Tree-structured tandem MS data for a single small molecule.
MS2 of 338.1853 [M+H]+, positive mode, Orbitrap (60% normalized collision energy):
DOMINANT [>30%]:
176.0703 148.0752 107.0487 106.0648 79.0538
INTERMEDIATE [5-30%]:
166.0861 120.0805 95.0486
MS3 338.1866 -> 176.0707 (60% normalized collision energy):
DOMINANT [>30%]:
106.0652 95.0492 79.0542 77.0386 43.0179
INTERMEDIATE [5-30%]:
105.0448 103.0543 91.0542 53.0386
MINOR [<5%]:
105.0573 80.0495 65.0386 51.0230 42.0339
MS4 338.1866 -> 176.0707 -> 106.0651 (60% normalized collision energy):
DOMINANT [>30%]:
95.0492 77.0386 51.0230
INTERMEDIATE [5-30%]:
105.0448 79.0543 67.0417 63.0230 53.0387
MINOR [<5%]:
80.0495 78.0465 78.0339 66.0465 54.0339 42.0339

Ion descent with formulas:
C20H24N3O2+ -(C10H14N2)-> C10H10NO2+ -(C3H2O2)-> C7H8N+
Formula: C20H23N3O2
Smiles: CC(=O)Nc1cc(C(=O)N2CCN(c3ccccc3)CC2)ccc1C
